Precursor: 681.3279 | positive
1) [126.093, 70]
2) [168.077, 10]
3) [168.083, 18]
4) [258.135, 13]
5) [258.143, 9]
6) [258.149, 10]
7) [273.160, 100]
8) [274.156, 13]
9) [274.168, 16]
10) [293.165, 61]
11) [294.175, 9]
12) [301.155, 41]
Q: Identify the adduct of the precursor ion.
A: [2M+H]+
Q: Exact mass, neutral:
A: 340.1598
Q: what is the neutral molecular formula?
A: C17H22F2N2O3
Q: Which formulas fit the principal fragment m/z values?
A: 301.155 C17H21N2O3+, 273.160 C16H21N2O2+, 258.149 C16H20NO2+, 126.093 C7H12NO+
Q: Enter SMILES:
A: C(N)(=O)CC1CCCN(C(=O)C(F)(F)c2ccccc2OCC)C1
Q: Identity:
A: 2-{1-[2-(2-ethoxyphenyl)-2,2-difluoroacetyl]piperidin-3-yl}acetamide
Q: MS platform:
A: Bruker timsTOF Pro 2
Q: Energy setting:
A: 60 eV
Q: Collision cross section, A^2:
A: 251.5
